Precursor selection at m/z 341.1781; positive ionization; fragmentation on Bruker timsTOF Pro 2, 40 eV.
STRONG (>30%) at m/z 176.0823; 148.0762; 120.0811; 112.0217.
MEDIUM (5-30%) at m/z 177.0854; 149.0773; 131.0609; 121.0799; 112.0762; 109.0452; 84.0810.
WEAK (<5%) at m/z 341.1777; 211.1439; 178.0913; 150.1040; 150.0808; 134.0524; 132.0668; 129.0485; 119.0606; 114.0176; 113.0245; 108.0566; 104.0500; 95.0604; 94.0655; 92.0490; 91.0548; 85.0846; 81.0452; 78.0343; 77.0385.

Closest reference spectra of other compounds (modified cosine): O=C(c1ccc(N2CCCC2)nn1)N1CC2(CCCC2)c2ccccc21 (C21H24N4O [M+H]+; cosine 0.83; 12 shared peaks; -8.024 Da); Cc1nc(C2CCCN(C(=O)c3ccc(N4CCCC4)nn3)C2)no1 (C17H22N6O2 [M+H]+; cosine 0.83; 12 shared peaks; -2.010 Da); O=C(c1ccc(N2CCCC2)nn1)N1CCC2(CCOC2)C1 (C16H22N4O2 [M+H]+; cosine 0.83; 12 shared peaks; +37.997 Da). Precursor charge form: [M+H]+. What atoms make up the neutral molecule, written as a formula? C19H21FN4O. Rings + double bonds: 11. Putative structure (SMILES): O=C(c1ccc(N2CCCC2)nn1)N1CCCC1c1cccc(F)c1.
